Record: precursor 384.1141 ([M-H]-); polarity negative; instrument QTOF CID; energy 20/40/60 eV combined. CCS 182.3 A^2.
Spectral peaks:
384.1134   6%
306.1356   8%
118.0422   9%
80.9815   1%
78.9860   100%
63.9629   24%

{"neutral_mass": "385.1209", "precursor_ion": "C18H18N5O3S-", "fragments": "306.1356 C17H16N5O-; 118.0422 C6H4N3-; 78.9860 CH3O2S-; 63.9629 O2S-", "formula": "C18H19N5O3S", "rdbe": "12", "groups": "amide, sulfonamide, benzene ring, pyridine", "name": "2-methanesulfonyl-N-({[1,2,4]triazolo[4,3-a]pyridin-3-yl}methyl)-1,2,3,4-tetrahydroisoquinoline-3-carboxamide", "smiles": "CS(=O)(=O)N1Cc2ccccc2CC1C(=O)NCc1nnc2ccccn12"}
